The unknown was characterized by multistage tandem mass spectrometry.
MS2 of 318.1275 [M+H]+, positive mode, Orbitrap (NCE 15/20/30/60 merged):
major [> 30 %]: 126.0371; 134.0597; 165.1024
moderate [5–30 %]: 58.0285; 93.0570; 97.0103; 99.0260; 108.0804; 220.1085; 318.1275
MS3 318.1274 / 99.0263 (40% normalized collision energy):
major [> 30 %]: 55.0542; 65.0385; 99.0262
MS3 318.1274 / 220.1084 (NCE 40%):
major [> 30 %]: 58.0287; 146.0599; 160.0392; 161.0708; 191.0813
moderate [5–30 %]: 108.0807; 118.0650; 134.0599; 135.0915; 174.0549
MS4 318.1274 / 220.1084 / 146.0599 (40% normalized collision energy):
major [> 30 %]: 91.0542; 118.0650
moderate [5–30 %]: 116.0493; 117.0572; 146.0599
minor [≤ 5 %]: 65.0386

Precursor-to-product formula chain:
C16H20N3O2S+, minus C11H13N3O2 gives C5H7S+
C16H20N3O2S+, minus C5H6S gives C11H14N3O2+, minus C2H6N2O gives C9H8NO+
{"formula": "C16H19N3O2S", "smiles": "CNC(=O)c1ccc(NC(=O)C(N)Cc2cccs2)c(C)c1"}
